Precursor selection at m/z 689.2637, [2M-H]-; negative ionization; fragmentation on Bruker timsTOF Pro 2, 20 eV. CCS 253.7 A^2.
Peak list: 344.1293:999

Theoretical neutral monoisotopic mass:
345.1358
Composition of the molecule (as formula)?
C14H23N3O5S
